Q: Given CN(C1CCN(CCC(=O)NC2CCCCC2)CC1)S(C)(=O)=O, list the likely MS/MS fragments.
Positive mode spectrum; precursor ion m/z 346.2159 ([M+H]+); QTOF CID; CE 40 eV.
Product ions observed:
- Intense (> 30 %): 205.101
- Moderate (5–30 %): 125.108 [C7H13N2+] 162.059 [C6H12NO2S+] 96.081 [C6H10N+] 207.098
- Faint (≤ 5 %): 98.097 [C6H12N+] 70.066 [C4H8N+] 122.027 [C3H8NO2S+]
